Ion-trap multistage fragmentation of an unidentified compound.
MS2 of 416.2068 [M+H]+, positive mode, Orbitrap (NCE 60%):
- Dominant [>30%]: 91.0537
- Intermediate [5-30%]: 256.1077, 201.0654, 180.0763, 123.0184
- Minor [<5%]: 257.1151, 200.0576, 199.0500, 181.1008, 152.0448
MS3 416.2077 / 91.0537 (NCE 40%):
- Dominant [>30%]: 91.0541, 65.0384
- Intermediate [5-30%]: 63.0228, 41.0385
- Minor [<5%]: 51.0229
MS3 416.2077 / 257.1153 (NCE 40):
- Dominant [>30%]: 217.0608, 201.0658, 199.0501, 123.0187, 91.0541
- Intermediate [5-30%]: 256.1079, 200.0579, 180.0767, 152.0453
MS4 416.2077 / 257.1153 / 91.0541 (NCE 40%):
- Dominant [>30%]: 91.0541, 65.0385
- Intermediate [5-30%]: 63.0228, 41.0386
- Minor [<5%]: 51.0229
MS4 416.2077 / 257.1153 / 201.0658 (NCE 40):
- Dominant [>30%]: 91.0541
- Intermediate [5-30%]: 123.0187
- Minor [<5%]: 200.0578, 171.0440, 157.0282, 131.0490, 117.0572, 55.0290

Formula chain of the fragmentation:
C24H26N5O2+, minus C17H19N5O2 gives C7H7+
C24H26N5O2+, minus C10H11N2 gives C14H15N3O2+, minus C7H8N3O2 gives C7H7+
C24H26N5O2+, minus C10H11N2 gives C14H15N3O2+, minus C3H6N gives C11H9N2O2+
FORMULA	C24H25N5O2
SMILES	O=C(NCCCn1ccnc1)c1cn(Cc2ccccc2)nc1OCc1ccccc1
